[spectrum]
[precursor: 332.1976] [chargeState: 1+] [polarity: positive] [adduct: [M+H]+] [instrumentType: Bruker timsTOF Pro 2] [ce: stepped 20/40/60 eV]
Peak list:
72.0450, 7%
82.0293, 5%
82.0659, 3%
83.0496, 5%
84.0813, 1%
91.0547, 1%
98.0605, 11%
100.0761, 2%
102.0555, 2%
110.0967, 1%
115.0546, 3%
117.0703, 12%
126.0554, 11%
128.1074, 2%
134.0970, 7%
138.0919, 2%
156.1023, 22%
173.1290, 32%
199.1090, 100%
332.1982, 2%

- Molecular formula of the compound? C18H25N3O3
- Inferred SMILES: CN(C)C(=O)C1CCC(CNC(=O)NC2Cc3ccccc3C2)O1
